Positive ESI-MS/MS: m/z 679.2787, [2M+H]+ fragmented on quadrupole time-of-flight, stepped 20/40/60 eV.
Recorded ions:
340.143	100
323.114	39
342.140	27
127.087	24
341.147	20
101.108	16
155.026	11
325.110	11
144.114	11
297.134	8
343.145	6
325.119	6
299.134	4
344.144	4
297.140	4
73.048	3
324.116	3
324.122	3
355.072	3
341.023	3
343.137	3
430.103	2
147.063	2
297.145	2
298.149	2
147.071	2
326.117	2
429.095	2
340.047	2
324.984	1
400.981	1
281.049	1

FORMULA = C16H22ClN3O3
SMILES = c1c(CCC(=O)N2CCCN(C(N)=O)CC2)ccc(OC)c1Cl
NAME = 4-[3-(3-chloro-4-methoxyphenyl)propanoyl]-1,4-diazepane-1-carboxamide
